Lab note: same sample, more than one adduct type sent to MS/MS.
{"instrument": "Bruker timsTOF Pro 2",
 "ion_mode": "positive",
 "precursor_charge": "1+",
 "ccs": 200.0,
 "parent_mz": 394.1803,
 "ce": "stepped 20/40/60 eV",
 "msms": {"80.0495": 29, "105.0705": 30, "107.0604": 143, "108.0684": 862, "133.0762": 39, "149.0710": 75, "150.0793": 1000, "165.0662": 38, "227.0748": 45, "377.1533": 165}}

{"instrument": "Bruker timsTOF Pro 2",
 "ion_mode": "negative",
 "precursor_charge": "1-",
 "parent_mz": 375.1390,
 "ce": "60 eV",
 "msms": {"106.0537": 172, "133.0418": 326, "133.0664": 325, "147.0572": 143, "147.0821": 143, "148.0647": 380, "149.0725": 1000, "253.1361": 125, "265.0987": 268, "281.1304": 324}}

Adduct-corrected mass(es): 376.1465 from 394.1803 as [M+NH4]+, 376.1463 from 375.1390 as [M-H]-.
1. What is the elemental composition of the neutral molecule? C19H24N2O4S
2. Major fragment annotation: from the [M+NH4]+ precursor, 377.1533 C19H25N2O4S+; 150.0793 C8H10N2O+; 149.0710 C8H9N2O+; 108.0684 C6H8N2+; 107.0604 C6H7N2+
3. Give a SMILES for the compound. COc1cc(C)c(C(C)C)cc1S(=O)(=O)Nc1ccc(NC(C)=O)cc1
